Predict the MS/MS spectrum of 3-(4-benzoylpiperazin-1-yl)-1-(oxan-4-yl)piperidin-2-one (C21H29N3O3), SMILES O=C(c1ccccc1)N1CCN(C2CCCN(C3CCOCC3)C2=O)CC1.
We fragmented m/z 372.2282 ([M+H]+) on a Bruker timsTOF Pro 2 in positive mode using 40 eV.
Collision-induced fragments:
70.065:4[C4H8N+] 77.039:14[C6H5+] 84.068:5[C4H8N2+] 84.081:7[C5H10N+] 105.034:94[C7H5O+] 110.097:17[C7H12N+] 124.113:3[C8H14N+] 138.116:4[C8H14N2+] 148.076:21[C9H10NO+] 154.123:100[C9H16NO+] 156.139:17[C9H18NO+] 174.092:24[C11H12NO+] 225.160:4[C12H21N2O2+] 243.150:85[C15H19N2O+] 245.163:6[C15H21N2O+] 266.187:4[C14H24N3O2+] 329.186:5[C19H25N2O3+] 372.228:8[C21H30N3O3+]
Collision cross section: 198.4
